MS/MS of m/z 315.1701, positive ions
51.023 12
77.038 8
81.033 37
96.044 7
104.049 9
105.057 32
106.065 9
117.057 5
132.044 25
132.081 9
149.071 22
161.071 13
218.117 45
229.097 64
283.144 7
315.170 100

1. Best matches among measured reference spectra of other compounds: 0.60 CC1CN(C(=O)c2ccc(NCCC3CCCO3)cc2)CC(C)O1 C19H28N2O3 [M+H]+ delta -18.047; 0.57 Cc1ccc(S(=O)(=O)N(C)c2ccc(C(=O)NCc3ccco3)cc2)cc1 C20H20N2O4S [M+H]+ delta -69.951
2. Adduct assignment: [M+H]+
3. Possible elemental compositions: C18H22N2O3 (-0.7 ppm), C10H26N4O5S (+1.4 ppm), C13H23ClN6O (+2.0 ppm); 18 CHNOPSFCl formulas within 5 ppm
4. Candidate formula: C18H22N2O3
5. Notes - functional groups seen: amide, methoxy, aniline nitrogen, benzene ring, piperidine, furan
6. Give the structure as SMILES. COC1CCN(c2ccc(C(=O)NCc3ccco3)cc2)CC1
7. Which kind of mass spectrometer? Orbitrap ID-X, MSn scans merged into one pseudo-MS2
8. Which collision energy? NCE 20/40/45/60 merged
